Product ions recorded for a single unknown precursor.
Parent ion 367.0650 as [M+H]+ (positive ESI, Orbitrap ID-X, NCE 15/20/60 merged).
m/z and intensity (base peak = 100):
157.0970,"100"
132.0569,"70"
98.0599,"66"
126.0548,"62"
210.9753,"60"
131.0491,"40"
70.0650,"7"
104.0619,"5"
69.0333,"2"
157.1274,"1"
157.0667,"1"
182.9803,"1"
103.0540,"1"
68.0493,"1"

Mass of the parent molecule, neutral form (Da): 366.0579
Proposed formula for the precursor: C16H20BrN2O3+
Which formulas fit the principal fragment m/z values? 210.9753 C9H8BrO+, 157.0970 C7H13N2O2+, 132.0569 C9H8O+, 131.0491 C9H7O+, 126.0548 C6H8NO2+, 104.0619 C8H8+, 98.0599 C5H8NO+, 70.0650 C4H8N+
m/z 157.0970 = C7H13N2O2+
Interpret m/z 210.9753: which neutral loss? C7H12N2O2
Characteristic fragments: 70.0650 = pyrrolinium (proline/pyrrolidine immonium)
What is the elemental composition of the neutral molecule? C16H19BrN2O3
What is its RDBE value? 8
Which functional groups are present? amide, lactam, benzene ring, aryl bromide
Structure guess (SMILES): CN(C(=O)CN1CCCC1=O)C1CCOc2ccc(Br)cc21
